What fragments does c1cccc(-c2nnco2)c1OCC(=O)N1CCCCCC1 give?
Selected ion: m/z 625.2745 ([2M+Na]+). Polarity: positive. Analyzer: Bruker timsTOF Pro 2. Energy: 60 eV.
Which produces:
98.097 2 C6H12N+
225.028 4 C10H6N2NaO3+
281.127 20
324.133 100 C16H19N3NaO3+
Ion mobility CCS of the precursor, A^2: 242.7
